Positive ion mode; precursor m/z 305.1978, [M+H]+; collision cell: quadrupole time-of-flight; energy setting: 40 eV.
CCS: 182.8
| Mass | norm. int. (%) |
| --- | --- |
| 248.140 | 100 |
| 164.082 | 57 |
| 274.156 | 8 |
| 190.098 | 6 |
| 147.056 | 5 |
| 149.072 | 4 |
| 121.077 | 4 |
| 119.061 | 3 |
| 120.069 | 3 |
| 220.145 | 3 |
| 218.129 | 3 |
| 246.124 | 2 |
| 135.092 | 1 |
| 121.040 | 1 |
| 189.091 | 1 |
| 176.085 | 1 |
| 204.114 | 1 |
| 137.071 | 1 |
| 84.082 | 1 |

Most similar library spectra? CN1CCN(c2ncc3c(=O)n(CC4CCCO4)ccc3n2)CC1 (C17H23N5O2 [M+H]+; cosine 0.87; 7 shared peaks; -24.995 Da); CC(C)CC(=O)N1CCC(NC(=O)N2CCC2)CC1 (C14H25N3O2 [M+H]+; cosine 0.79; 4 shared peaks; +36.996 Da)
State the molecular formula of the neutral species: C16H24N4O2
Interpreted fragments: 274.156 C15H20N3O2+; 248.140 C13H18N3O2+; 164.082 C8H10N3O+
SMILES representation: CN1CCN(c2cc(C(=O)NC3CCCOC3)ccn2)CC1
